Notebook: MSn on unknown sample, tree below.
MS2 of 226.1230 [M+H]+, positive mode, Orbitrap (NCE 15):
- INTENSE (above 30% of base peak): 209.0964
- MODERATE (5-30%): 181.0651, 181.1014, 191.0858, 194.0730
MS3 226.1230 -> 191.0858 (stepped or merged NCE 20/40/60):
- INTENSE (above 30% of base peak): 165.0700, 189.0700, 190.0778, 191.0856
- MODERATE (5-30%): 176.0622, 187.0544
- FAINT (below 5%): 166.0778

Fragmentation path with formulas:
C15H16NO+ -(H5NO)-> C15H11+
formula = C15H15NO
smiles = NC1CC1c1ccc(-c2cccc(O)c2)cc1
name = OG-L002
